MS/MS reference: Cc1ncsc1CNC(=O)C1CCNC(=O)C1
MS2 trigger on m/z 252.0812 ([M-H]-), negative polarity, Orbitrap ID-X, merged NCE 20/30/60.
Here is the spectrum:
252.0813;1000 C11H14N3O2S- | 141.0665;879 C6H9N2O2- | 70.9956;709 | 41.9981;377 CNO- | 98.0065;227 C4H4NS- | 57.9752;166 |
225.0700;107 C10H13N2O2S- | 153.0665;70 C7H9N2O2- | 96.0450;65 C5H6NO- | 96.0086;41 C4H2NO2- | 110.0243;28 C5H4NO2- | 59.9907;24
